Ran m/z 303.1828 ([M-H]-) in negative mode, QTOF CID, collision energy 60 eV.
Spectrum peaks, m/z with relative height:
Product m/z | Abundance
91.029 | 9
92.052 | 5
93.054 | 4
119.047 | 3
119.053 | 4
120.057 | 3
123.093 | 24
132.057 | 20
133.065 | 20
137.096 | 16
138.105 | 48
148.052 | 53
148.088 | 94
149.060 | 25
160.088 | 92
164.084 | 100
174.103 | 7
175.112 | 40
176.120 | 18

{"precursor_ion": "C16H23N4O2-", "fragments": "164.084 C8H10N3O-; 148.088 C8H10N3-; 138.105 C7H12N3-", "formula": "C16H24N4O2", "rdbe": "7", "groups": "amide; pyrazole", "smiles": "o1ncc(C)c1C(=O)Nc1cc(C(C)(C)C)nn1C(C)(C)C"}
